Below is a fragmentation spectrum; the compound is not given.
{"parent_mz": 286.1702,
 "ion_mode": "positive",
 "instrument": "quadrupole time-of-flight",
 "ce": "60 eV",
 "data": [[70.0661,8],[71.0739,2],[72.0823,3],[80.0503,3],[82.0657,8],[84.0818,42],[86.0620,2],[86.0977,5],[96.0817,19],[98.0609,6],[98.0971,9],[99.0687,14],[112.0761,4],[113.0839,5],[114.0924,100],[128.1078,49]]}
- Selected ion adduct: [M+H]+
- Best-fit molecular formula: C12H23N5OS
- Functional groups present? tertiary amine; thioether; morpholine
- What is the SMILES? CC(C)Cn1nnnc1SCCN1CCOC(C)C1
